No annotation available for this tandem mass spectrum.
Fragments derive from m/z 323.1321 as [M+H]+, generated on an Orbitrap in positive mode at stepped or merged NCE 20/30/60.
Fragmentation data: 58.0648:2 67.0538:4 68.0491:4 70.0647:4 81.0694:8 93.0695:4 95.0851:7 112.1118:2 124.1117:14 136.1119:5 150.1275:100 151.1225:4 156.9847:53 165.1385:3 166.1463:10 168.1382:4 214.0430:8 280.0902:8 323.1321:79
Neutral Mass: 322.1248
Precursor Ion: C17H21ClFN2O+
Fragments: 280.0902 C15H16ClFNO+, 166.1463 C10H18N2+, 156.9847 C7H3ClFO+, 150.1275 C10H16N+, 124.1117 C8H14N+
Diagnostic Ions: 70.0647 = pyrrolinium (proline/pyrrolidine immonium)
Formula: C17H20ClFN2O
Rdbe: 8
Groups: amide; tertiary amine; benzene ring; pyrrolidine; aryl fluoride; aryl chloride
Smiles: O=C(c1ccc(F)cc1Cl)N1CC(N2CC3CCCC3C2)C1
